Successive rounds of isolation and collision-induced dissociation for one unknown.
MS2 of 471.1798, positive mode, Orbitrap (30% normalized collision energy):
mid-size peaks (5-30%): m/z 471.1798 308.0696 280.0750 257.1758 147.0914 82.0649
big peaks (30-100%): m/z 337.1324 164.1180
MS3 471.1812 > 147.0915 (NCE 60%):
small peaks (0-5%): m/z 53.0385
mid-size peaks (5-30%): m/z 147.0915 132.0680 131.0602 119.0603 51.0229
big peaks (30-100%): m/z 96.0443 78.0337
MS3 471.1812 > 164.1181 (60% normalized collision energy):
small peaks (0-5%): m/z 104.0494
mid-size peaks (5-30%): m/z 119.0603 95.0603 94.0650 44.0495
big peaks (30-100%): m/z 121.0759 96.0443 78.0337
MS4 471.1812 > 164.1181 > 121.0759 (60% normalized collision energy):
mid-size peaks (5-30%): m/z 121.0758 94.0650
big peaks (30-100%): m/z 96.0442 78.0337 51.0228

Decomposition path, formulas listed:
C22H27N6O4S+ -(C13H16N4O4S)-> C9H11N2+
C22H27N6O4S+ -(C13H13N3O4S)-> C9H14N3+ -(C2H5N)-> C7H9N2+
{"adduct": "[M+H]+", "formula": "C22H26N6O4S", "smiles": "O=C(C1CCN(S(=O)(=O)c2ccc(-c3ccn[nH]3)o2)CC1)N1CCN(c2ccccn2)CC1", "name": "1-(1-{[5-(1H-PYRAZOL-5-YL)FURAN-2-YL]SULFONYL}PIPERIDINE-4-CARBONYL)-4-(PYRIDIN-2-YL)PIPERAZINE"}
